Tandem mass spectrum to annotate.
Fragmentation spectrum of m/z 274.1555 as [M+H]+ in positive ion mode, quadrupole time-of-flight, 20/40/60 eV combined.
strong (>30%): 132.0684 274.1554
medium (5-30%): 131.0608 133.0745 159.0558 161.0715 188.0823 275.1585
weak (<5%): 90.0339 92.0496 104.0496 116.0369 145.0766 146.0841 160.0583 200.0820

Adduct [M+H]+ -> M = 274.1555 - 1.0073 = 273.1482 Da
Against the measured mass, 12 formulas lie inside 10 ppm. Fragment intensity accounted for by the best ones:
C8H19N9S -0.7 ppm, 33%
C7H21ClFN7O +0.8 ppm, 22%
C15H19N3O2 +1.8 ppm, 79%
C10H20ClN7 +5.0 ppm, 28%
C8H16FN9O +7.5 ppm, 62%
The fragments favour C15H19N3O2 (+1.8 ppm; RDBE 8).
Fragment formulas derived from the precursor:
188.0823 C10H10N3O+, loss of C5H10O
161.0715 C9H9N2O+, loss of C6H11NO
159.0558 C9H7N2O+, loss of C6H13NO
132.0684 C8H8N2+, loss of C7H12NO2
131.0608 C8H7N2+, loss of C7H13NO2
92.0496 C6H6N+, loss of C9H14N2O2
Substructure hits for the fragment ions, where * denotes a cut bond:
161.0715 *C(=O)c1ccc2c(c1)ncn2C
159.0558 *C(=O)c1ccc2c(c1)ncn2C
132.0684 *c1ccc2c(c1)ncn2C
131.0608 *c1ccc2c(c1)ncn2C
Structure: CC1CN(C(=O)c2ccc3c(c2)ncn3C)CCCO1 (C15H19N3O2).
